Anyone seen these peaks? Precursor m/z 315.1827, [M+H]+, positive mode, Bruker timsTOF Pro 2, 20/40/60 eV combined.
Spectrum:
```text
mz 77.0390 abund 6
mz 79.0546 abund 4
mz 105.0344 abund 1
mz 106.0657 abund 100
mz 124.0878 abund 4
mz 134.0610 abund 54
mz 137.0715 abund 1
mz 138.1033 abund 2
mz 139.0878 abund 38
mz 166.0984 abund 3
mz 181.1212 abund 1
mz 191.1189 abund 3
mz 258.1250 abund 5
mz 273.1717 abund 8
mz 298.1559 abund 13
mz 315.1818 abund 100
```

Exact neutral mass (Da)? 314.1743. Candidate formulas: C14H23FN4O3 (0.0 ppm), C12H25F3N4S (+0.7 ppm), C15H27N2O3P (-1.6 ppm), C9H24ClFN8O (+2.7 ppm), C17H22N4O2 (+3.7 ppm); 26 CHNOPSFCl formulas within 10 ppm. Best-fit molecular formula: C17H22N4O2. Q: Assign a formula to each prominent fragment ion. 298.1559 C17H20N3O2+, 273.1717 C15H21N4O+, 258.1250 C14H16N3O2+, 139.0878 C7H11N2O+, 134.0610 C8H8NO+, 124.0878 C6H10N3+, 106.0657 C7H8N+, 77.0390 C6H5+. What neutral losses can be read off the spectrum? H3N (ammonia) to 298.1559. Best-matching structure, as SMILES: c1(CN2CCCC(c3nnc(C)o3)C2C)ccc(C(N)=O)cc1.
